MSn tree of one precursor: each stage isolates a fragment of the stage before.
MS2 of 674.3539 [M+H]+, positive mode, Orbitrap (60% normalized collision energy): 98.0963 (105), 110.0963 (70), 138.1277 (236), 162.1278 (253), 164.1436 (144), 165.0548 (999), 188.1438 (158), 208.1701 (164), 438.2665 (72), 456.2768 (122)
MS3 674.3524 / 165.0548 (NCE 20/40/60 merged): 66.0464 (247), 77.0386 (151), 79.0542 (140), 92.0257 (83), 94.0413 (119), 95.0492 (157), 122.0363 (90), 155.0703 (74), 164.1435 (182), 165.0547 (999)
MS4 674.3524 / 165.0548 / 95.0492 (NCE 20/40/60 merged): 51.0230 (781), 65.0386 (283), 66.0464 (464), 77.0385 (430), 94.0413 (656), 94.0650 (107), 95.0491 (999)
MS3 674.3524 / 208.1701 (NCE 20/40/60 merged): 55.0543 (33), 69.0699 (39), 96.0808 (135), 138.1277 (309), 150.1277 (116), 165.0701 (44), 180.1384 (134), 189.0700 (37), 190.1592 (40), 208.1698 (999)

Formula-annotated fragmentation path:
C36H52NO11+, minus C27H43NO8 gives C9H9O3+, minus C3H2O2 gives C6H7O+
C36H52NO11+, minus C23H30O10 gives C13H22NO+
{"formula": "C36H51NO11", "name": "veratridine", "smiles": "COc1ccc(C(=O)OC2CCC3(C)C4CCC5C6(O)CC(O)C7(O)C(CN8CC(C)CCC8C7(C)O)C6(O)CC53OC24O)cc1OC"}
